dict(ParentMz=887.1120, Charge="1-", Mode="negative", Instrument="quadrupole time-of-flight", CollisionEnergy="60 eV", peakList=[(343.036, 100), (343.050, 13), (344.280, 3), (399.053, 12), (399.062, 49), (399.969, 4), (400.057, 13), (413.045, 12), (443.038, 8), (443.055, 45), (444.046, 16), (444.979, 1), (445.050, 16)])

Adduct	[2M-H]-
Formula	C18H15F3N2O6S
Precursor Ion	C36H29F6N4O12S2-
